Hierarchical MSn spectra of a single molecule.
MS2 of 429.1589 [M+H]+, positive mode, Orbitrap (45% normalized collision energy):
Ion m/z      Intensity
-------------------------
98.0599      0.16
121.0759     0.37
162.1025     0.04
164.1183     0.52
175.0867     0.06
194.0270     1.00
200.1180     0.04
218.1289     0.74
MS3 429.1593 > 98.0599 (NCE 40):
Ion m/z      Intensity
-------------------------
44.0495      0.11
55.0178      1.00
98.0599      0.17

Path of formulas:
C21H25N4O4S+ -(C16H17N3O3S)-> C5H8NO+
Provide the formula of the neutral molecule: C21H24N4O4S. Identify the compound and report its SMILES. CN1C(=O)Cc2cc(S(=O)(=O)CCC(=O)N3CCN(c4ccccn4)CC3)ccc21. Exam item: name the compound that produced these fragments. 1-METHYL-5-{3-OXO-3-[4-(PYRIDIN-2-YL)PIPERAZIN-1-YL]PROPANESULFONYL}-2,3-DIHYDRO-1H-INDOL-2-ONE.
